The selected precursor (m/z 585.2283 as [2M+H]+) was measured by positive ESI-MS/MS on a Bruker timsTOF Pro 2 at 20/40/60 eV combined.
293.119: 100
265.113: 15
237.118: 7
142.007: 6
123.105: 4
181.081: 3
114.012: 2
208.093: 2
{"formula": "C12H16N6OS", "fragments": "293.119 C12H17N6OS+; 181.081 C9H13N2S+; 142.007 C4H4N3OS+", "smiles": "O=C(Nc1nnc(CC2CCCCC2)s1)c1c[nH]nn1"}
